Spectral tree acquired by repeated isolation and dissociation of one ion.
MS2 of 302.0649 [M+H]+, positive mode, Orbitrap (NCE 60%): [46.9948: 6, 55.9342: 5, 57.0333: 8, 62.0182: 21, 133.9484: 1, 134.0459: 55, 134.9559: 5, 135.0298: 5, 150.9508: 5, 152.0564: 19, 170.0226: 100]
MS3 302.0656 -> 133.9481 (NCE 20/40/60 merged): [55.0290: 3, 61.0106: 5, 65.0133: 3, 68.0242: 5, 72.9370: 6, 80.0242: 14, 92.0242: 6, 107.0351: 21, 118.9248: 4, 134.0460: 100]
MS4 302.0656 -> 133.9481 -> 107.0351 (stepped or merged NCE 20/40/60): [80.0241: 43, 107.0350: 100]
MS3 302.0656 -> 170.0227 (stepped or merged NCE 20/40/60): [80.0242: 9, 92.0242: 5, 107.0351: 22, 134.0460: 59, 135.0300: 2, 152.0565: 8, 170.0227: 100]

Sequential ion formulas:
C10H13ClN5O4+ -(C5H8O4)-> C5H5ClN5+
formula	C10H12ClN5O4
np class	Carbohydrates; Nucleosides
smiles	Nc1nc(Cl)nc2c1ncn2C1OC(CO)C(O)C1O
name	2-Chloroadenosine
reported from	Ophiocordyceps sinensis
